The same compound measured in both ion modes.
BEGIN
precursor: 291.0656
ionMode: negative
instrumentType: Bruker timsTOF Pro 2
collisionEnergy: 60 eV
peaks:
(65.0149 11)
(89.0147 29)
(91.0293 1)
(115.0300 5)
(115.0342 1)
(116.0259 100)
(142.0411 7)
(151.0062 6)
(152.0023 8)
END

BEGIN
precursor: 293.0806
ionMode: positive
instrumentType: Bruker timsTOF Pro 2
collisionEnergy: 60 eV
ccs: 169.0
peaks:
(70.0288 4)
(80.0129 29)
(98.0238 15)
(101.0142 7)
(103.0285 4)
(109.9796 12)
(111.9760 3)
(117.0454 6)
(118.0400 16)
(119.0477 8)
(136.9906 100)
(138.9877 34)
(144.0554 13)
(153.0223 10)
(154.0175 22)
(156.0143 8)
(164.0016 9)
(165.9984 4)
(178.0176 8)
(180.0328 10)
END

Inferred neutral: 292.0729 from 291.0656 as [M-H]-, 292.0733 from 293.0806 as [M+H]+
FORMULA	C13H13ClN4O2
FRAGMENTS	from the [M-H]- precursor, 152.0023 C6H3ClN3-; 142.0411 C8H4N3-; 116.0259 C6H2N3-; 89.0147 C5HN2-; 65.0149 C3HN2-
SMILES	CC(C)N1C(=O)CC(Nc2ncc(C#N)cc2Cl)C1=O
